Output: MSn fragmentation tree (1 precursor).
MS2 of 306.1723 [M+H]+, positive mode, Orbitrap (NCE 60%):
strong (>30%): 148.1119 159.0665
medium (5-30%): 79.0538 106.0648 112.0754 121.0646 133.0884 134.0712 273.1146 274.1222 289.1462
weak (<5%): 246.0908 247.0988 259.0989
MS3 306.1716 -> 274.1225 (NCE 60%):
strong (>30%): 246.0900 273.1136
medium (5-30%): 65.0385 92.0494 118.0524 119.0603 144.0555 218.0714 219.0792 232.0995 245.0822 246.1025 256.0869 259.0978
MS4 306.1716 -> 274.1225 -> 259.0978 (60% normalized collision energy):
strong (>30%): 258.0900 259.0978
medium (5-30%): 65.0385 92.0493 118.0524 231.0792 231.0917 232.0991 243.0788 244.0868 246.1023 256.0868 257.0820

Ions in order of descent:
C18H20N5+ -(CH6N)-> C17H14N4+ -(CH3)-> C16H11N4+
- Assigned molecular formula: C18H19N5
- What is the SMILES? CC(C)c1ccc(C2N=C(N)Nc3nc4ccccc4n32)cc1
